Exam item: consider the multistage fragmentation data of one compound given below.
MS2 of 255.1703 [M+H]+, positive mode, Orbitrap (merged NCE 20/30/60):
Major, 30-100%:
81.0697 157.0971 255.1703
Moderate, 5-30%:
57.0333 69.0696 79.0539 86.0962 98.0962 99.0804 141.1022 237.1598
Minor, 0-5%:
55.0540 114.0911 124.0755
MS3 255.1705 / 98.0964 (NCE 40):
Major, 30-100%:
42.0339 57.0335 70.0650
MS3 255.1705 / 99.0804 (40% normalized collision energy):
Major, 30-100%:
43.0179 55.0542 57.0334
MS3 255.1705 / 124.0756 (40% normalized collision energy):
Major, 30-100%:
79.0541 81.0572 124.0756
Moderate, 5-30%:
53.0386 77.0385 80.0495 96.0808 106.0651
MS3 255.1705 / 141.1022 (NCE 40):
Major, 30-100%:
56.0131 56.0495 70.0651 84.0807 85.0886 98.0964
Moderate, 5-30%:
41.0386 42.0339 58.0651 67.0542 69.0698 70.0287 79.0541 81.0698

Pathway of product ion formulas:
C13H23N2O3+, minus C7H11NO3 gives C6H12N+
C13H23N2O3+, minus C7H12N2O2 gives C6H11O+
C13H23N2O3+, minus C6H13NO2 gives C7H10NO+
C13H23N2O3+, minus C6H10O2 gives C7H13N2O+
Formula	C13H22N2O3
Smiles	CCC1(CC)NC(=O)N(CC2CCCOC2)C1=O
